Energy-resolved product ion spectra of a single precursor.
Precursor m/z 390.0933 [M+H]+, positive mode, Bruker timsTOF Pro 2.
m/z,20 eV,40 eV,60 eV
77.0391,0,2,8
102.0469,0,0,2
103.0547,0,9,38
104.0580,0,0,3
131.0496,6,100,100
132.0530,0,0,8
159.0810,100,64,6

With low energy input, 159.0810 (C11H11O+) is the prominent product ion; with high energy input, 131.0496 (C9H7O+) is.
Which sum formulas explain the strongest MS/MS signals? 159.0810 C11H11O+, 131.0496 C9H7O+, 103.0547 C8H7+. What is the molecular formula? C20H20ClNO3S. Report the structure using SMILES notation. CN(C(=O)c1ccc(C2CCC2)cc1)C1CS(=O)(=O)c2ccc(Cl)cc21.
